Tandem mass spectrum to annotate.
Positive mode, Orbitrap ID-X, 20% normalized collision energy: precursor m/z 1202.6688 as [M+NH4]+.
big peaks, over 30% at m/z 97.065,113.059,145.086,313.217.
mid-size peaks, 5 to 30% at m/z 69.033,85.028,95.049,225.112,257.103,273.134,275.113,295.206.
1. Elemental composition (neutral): C60H96O23
2. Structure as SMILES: CC=C(C)C(=O)OC1CC2C(CC=C3CC(OC4CC(OC)C(OC5CC(OC)C(OC6OC(C)C(OC7CC(OC)C(OC8OC(CO)C(O)C(O)C8O)C(C)O7)C(OC)C6O)C(C)O5)C(C)O4)CCC32C)C2(O)CCC(C(C)=O)C12C
3. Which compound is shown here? Hoodigoside G
4. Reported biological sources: Hoodia gordonii
